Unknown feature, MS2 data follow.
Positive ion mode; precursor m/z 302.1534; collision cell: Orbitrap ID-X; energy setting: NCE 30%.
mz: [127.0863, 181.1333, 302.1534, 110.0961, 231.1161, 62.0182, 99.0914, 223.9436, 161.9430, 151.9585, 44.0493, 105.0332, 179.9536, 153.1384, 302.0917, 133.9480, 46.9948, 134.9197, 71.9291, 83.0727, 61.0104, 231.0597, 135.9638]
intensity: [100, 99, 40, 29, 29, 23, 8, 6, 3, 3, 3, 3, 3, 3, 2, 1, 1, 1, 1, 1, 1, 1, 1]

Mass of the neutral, [M+H]+ basis: 302.1534 - 1.0073 = 301.1461 Da
Exam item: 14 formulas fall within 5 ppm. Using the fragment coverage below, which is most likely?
C13H23N3O3S +0.4 ppm, 94%
C11H17F2N7O -0.5 ppm, 86%
C8H24ClN7OS +3.2 ppm, 21%
C14H16FN7 +3.3 ppm, 22%
C8H18F3N7O2 -4.3 ppm, 75%
Alternative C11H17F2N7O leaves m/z 62.0182 unexplained; C13H23N3O3S annotates it as C2H6S+.
Fragment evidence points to C13H23N3O3S; deviation +0.4 ppm, 4 rings plus double bonds.
Product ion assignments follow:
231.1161 C10H19N2O2S+, loss of C3H5NO
181.1333 C10H17N2O+, loss of C3H7NO2S
127.0863 C6H11N2O+, loss of C7H13NO2S
110.0961 C7H12N+, loss of C6H12N2O3S
62.0182 C2H6S+, loss of C11H18N3O3
Match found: C13H23N3O3S / CN1CCC(N2CCC(NS(=O)(=O)C3CC3)CC2)C1=O
